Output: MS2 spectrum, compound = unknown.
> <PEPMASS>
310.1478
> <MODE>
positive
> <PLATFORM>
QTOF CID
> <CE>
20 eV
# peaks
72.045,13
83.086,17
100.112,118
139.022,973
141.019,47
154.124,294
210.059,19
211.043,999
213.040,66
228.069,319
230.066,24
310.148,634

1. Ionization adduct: [M+H]+
2. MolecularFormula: C16H23NO3S
3. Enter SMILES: Cc1ccc(S(=O)(=O)CCC(=O)NC2CCCCC2)cc1
